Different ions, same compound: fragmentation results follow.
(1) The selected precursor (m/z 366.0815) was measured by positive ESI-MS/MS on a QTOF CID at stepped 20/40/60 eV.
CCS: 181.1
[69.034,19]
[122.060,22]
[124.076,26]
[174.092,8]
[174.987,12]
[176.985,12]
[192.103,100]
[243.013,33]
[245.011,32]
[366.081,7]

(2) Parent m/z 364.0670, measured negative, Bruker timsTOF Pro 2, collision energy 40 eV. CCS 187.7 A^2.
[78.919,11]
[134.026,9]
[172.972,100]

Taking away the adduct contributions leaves 365.0742 from 366.0815 as [M+H]+, 365.0743 from 364.0670 as [M-H]-.
- Formula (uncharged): C16H20BrN3O2
- Product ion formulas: from the [M-H]- precursor, 172.972 C5H6BrN2-, 134.026 C7H4NO2-, 78.919 Br-
- 2D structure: COc1ccc(NC(=O)CC(C)n2nc(C)c(Br)c2C)cc1
